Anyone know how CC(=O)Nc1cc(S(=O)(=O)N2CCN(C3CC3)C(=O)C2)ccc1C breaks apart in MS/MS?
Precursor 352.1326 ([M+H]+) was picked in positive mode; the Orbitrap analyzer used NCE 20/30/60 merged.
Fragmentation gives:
324.138 / 1000, 148.076 / 372, 79.054 / 357, 111.092 / 341, 112.099 / 303, 282.127 / 223, 106.065 / 211, 70.065 / 196, 107.049 / 182, 255.080 / 136, 310.122 / 134, 124.076 / 100
